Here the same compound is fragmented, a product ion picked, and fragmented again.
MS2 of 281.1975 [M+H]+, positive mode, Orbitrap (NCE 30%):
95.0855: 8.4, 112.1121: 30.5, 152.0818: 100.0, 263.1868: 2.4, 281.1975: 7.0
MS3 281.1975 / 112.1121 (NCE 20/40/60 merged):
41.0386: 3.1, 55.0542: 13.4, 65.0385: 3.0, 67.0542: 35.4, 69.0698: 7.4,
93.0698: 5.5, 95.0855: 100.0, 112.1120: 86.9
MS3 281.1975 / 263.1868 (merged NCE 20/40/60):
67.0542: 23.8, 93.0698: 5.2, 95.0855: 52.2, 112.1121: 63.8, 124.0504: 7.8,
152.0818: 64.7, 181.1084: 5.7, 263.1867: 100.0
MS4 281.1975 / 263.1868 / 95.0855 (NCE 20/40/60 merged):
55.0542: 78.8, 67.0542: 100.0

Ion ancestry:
C14H25N4O2+, minus C7H11N3O2 gives C7H14N+
C14H25N4O2+, minus H2O gives C14H23N4O+, minus C7H12N4O gives C7H11+
formula: C14H24N4O2
smiles: CCc1nn(C)cc1NC(=O)NCC1(O)CCCCC1
